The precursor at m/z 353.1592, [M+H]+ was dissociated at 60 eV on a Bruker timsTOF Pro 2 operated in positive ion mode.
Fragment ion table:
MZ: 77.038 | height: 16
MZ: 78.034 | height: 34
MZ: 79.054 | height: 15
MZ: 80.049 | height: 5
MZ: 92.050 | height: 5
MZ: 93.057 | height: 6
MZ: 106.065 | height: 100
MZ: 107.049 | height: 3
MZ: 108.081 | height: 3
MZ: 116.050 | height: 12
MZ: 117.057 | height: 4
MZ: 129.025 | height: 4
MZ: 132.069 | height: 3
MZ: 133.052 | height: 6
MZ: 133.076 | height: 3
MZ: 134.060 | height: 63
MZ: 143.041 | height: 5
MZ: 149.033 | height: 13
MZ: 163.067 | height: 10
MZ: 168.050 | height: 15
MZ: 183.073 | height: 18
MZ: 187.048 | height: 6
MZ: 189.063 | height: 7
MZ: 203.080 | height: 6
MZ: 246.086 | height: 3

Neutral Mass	352.1511
Precursor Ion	C17H20F3N4O+
Fragments	183.073 C9H9F2N2+, 168.050 C8H6F2N2+, 149.033 C5H4F3N2+, 134.060 C8H8NO+, 116.050 C8H6N+, 106.065 C7H8N+, 78.034 C5H4N+, 77.038 C6H5+
Formula	C17H19F3N4O
Rdbe	9
Groups	amide; pyridine; imidazole; trifluoromethyl
Smiles	CCc1cnccc1C(=O)NCC1CCc2nc(C(F)(F)F)cn2C1
